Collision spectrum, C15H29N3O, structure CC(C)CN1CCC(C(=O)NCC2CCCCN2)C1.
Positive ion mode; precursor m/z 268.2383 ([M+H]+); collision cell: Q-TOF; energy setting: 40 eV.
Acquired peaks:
strong (>30%): 154.123 [C9H16NO+] 165.139 [C10H17N2+] 98.097 [C6H12N+] 250.228 [C15H28N3+] 151.123 [C9H15N2+]
medium (5-30%): 166.123 [C10H16NO+] 126.128 [C8H16N+] 98.061 [C5H8NO+] 70.065 [C4H8N+] 152.108 [C9H14NO+] 268.238 [C15H30N3O+] 139.100 [C8H13NO+] 84.081 [C5H10N+]
weak (<5%): 177.139 [C11H17N2+] 125.107 [C7H13N2+] 171.150 [C9H19N2O+]
